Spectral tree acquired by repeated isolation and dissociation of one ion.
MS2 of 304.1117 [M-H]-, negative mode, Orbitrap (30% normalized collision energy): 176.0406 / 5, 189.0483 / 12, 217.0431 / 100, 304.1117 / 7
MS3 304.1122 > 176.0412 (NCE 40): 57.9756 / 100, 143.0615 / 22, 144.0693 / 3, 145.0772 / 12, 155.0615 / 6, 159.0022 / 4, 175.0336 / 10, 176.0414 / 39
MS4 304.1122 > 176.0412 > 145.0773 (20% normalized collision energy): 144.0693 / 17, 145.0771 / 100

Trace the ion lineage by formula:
C15H18N3O2S- -(C6H10NO2)-> C9H8N2S-
FORMULA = C15H19N3O2S
SMILES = Cc1ccc2[nH]c(SCC(=O)N3CCOCC3)nc2c1C
